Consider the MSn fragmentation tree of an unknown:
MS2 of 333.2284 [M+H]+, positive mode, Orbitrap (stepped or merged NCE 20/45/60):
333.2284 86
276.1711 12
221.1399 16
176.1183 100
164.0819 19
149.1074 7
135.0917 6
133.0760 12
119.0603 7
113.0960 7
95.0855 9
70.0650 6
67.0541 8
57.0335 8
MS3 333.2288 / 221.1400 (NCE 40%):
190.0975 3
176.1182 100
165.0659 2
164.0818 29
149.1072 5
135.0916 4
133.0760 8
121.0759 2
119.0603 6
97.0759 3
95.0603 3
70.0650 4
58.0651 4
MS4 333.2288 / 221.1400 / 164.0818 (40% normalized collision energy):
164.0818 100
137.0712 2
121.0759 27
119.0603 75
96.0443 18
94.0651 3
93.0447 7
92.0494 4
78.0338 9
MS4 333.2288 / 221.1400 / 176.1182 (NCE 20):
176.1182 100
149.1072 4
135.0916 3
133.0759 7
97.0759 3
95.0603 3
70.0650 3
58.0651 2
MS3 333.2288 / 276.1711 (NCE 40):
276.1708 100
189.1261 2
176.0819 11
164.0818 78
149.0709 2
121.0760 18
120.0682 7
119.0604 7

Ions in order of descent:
C18H29N4O2+, minus C7H12O gives C11H17N4O+, minus C3H7N gives C8H10N3O+
C18H29N4O2+, minus C7H12O gives C11H17N4O+, minus CH3NO gives C10H14N3+
C18H29N4O2+, minus C3H7N gives C15H22N3O2+
Q: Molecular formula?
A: C18H28N4O2
Q: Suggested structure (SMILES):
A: CN1CCN(c2cccc(C(=O)NCC3(C)CCCCO3)n2)CC1
